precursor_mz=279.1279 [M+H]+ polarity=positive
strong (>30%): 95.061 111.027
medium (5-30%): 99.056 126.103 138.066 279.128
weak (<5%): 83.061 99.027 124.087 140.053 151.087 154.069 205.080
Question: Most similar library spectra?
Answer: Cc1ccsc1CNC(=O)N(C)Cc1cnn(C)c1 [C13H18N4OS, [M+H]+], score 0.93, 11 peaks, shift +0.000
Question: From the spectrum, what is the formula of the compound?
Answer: C13H18N4OS
Question: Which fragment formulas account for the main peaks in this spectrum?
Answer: 138.066 C6H8N3O+; 126.103 C6H12N3+; 111.027 C6H7S+; 99.056 C4H7N2O+; 99.027 C5H7S+; 95.061 C5H7N2+; 83.061 C4H7N2+
Question: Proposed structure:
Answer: Cc1ccc(CNC(=O)N(C)Cc2cnn(C)c2)s1
Question: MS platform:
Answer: Bruker timsTOF Pro 2
Question: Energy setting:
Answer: 20 eV
Question: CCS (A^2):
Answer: 238.1
